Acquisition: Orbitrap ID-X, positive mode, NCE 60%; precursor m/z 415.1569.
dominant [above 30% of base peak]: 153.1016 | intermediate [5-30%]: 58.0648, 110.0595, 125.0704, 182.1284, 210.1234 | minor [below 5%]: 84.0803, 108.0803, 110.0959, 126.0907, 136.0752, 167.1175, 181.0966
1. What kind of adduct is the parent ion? [M+H]+
2. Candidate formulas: C11H26F4N6O2S2 (+0.3 ppm), C11H18F4N10O3 (-0.8 ppm), C11H26F3N4O7P (+1.2 ppm), C18H29F3O3S2 (-3.4 ppm), C18H21F3N4O4 (-4.5 ppm); 88 CHNOPSFCl formulas within 5 ppm
3. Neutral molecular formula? C18H21F3N4O4
4. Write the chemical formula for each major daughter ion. 210.1234 C10H16N3O2+; 182.1284 C9H16N3O+; 153.1016 C8H13N2O+; 110.0595 C6H8NO+; 58.0648 C3H8N+
5. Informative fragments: 84.0803 = tetrahydropyridinium (piperidine type)
6. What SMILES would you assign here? CCN1CCC2(CC1)NC(=O)N(CC(=O)Nc1ccc(OC(F)(F)F)cc1)C2=O
